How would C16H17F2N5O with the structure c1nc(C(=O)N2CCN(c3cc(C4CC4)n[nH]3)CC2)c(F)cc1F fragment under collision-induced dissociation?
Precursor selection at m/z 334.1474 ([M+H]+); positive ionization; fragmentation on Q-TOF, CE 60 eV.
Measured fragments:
strong (>30%): 114.0155 [C5H2F2N+]
medium (5-30%): 136.0875 141.0263 [C6H3F2N2+] 142.0104 [C6H2F2NO+] 150.1025 [C8H12N3+]
weak (<5%): 80.0496 [C5H6N+] 132.0262 134.0715 [C7H8N3+]
Ion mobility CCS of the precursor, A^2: 172.8
